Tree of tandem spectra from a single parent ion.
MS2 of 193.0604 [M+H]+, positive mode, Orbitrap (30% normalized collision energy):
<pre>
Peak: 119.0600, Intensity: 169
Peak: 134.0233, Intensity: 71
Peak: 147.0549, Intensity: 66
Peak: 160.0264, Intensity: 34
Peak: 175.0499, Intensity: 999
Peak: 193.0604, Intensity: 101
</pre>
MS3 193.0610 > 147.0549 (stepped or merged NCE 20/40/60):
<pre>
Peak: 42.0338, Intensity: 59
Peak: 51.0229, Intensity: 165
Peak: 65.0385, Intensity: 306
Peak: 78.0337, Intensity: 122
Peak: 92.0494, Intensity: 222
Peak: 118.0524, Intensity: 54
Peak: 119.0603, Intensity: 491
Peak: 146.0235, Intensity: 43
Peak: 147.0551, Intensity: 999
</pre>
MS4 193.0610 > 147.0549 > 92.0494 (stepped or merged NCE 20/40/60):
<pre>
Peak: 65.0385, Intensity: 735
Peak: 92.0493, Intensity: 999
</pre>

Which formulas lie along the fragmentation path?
C9H9N2O3+ -(CH2O2)-> C8H7N2O+ -(C2HNO)-> C6H6N+
{"formula": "C9H8N2O3", "smiles": "c1c(-c2ccoc2C(=O)O)cnn1C"}
